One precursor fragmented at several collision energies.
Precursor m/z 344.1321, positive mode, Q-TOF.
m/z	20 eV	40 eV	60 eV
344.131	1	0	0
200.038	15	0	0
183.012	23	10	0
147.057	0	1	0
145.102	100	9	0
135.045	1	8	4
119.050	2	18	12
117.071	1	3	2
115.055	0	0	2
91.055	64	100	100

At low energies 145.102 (C11H13+) dominates the spectrum; 91.055 (C7H7+) does so at high energies.
Which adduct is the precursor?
[M+H]+
Dominant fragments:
200.038 C8H10NO3S+, 183.012 C8H7O3S+, 145.102 C11H13+, 119.050 C8H7O+, 91.055 C7H7+
Which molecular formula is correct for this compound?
C19H21NO3S
Proposed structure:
O=S(=O)(NCC1(c2ccccc2)CCC1)c1ccc2c(c1)CCO2
